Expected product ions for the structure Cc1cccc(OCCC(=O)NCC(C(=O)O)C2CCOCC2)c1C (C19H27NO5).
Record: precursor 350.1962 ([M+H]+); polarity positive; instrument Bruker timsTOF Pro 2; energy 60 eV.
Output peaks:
65.0390:4 [C5H5+]|67.0545:11 [C5H7+]|77.0388:20 [C6H5+]|79.0543:21 [C6H7+]|81.0700:6 [C6H9+]|83.0492:13 [C5H7O+]|91.0543:13 [C7H7+]|93.0699:6 [C7H9+]|95.0494:60 [C6H7O+]|97.0643:6 [C6H9O+]|103.0544:10 [C8H7+]|105.0701:100 [C8H9+]|107.0856:9 [C8H11+]|119.0856:2 [C9H11+]|123.0808:4 [C8H11O+]|135.0810:32 [C9H11O+]|177.0911:6 [C11H13O2+]
